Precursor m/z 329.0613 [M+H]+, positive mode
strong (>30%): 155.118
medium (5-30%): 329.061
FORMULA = C12H17BrN4O2
FRAGMENTS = 155.118 C8H15N2O+
SMILES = O=C(N)CN1CCC(COc2ncc(Br)cn2)CC1
INSTRUMENT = Orbitrap ID-X
COLLISION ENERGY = NCE 15%
